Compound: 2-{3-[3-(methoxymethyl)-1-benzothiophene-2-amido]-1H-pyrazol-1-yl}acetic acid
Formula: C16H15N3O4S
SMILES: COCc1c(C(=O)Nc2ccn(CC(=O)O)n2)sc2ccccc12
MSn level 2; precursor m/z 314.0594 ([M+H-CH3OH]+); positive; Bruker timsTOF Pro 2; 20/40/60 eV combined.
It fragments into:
- intense: 152.0459 [C6H6N3O2+]	268.0542 [C14H10N3OS+]	314.0599 [C15H12N3O3S+]
- moderate: 122.0353 [C5H4N3O+]	145.0113 [C9H5S+]	146.0188 [C9H6S+]	147.0270 [C9H7S+]	171.0272	180.0407	188.0169 [C10H6NOS+]	196.0227	211.0326	240.0354 [C13H8N2OS+]	240.0580 [C13H10N3S+]	286.0641 [C14H12N3O2S+]
CCS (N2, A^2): 166.3
